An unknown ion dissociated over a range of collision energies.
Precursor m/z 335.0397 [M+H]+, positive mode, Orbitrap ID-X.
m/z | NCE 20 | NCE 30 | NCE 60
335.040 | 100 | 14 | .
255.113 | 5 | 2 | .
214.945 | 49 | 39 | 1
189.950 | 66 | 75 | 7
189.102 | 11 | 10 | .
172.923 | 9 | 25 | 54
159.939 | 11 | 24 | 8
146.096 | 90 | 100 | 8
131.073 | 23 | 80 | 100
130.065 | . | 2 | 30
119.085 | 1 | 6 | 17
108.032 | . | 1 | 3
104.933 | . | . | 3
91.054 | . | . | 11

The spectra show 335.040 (C15H16BrN2O2+) as the strongest signal at low energy, with 131.073 (C9H9N+) taking its place at high energy.
Chemical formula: C15H15BrN2O2. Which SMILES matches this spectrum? Cc1cc(C)c(C=NNC(=O)c2ccc(Br)o2)c(C)c1. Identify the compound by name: 5-bromo-N'-(mesitylmethylene)-2-furohydrazide.
